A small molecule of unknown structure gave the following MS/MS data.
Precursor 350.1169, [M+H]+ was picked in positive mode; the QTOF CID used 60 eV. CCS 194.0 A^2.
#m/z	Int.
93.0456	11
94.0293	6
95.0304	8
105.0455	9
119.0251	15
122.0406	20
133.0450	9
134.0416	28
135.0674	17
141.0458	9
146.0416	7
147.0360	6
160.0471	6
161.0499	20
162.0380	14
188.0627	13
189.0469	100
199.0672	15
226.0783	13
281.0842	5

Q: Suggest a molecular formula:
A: C17H12FN7O
Q: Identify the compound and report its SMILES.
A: O=C(Nc1ccc(-n2cncn2)nc1)c1cnn(-c2ccccc2F)c1
